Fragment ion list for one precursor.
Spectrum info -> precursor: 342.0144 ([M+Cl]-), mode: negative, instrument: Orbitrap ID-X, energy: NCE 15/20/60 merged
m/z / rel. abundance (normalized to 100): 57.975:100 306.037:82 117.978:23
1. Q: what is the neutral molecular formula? C13H13N3O2S2
2. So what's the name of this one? 3-[2-(4,5-dihydro-1,3-thiazol-2-ylsulfanyl)ethyl]-2,4(1H,3H)-quinazolinedione
3. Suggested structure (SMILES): O=c1[nH]c2ccccc2c(=O)n1CCSC1=NCCS1
